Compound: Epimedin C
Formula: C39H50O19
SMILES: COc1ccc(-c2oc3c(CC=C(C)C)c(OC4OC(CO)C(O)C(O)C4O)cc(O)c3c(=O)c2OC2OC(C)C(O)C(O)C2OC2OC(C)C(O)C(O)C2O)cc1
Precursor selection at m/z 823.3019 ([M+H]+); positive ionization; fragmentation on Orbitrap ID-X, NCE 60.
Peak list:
m/z 57.0331 (I=6)
m/z 71.0487 (I=30)
m/z 83.0487 (I=13)
m/z 85.0280 (I=39)
m/z 111.0437 (I=6)
m/z 313.0708 (I=100)
m/z 369.1338 (I=5)
